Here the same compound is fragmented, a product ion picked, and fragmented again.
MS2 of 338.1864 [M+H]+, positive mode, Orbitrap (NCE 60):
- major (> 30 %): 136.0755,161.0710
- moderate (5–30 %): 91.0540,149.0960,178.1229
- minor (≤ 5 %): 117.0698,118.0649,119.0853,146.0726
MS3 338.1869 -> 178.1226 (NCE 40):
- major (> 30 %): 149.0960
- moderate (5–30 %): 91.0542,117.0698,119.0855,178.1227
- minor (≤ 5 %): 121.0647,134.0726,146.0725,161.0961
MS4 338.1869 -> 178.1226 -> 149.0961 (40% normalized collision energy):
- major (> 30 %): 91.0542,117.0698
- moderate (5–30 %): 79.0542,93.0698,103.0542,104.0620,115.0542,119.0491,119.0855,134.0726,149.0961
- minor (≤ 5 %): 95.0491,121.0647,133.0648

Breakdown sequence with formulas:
C20H24N3O2+ -(C9H8N2O)-> C11H16NO+ -(CH3N)-> C10H13O+
{"formula": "C20H23N3O2", "smiles": "COc1ccc2c(c1)CCN(C(=O)Nc1ccc3c(n1)CCC3)CC2"}
